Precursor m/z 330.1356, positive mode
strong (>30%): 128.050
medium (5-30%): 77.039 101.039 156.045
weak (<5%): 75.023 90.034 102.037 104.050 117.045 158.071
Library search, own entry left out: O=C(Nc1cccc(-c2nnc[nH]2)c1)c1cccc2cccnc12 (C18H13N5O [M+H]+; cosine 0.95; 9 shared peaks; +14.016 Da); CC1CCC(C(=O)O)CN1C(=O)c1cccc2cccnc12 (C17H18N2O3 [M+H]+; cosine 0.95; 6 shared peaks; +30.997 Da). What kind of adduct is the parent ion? [M+H]+. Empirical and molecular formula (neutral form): C19H15N5O. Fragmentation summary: 156.045 C10H6NO+; 128.050 C9H6N+; 77.039 C6H5+. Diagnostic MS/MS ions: 77.039 = phenyl. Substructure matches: amide; benzene ring; pyridine. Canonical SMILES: Cn1cnc(-c2cccc(NC(=O)c3cccc4cccnc34)c2)n1. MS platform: Bruker timsTOF Pro 2. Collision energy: 60 eV. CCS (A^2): 183.9.
